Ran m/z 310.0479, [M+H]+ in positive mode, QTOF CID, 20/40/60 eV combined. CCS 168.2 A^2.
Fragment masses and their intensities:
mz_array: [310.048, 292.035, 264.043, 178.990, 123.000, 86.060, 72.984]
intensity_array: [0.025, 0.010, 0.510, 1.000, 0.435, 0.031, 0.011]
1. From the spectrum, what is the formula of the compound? C14H12ClNO5
2. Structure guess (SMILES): O=C(O)C1COCCN1C(=O)c1cc2cc(Cl)ccc2o1
